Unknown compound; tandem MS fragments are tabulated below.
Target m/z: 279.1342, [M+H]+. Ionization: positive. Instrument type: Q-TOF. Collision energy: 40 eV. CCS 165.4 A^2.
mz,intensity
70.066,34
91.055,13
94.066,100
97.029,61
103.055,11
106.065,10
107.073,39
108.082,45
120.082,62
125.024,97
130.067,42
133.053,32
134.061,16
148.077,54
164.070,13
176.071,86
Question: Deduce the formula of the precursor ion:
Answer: C14H19N2O4+
Question: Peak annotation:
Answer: 176.071 C10H10NO2+, 148.077 C9H10NO+, 130.067 C9H8N+, 125.024 C6H5O3+, 120.082 C8H10N+, 97.029 C5H5O2+, 94.066 C6H8N+, 70.066 C4H8N+
Question: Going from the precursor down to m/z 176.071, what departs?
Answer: C4H9NO2
Question: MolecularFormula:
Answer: C14H18N2O4
Question: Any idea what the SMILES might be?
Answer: C(=O)(CN(Cc1cc(=O)c(O)co1)C1CC1)NC1CC1
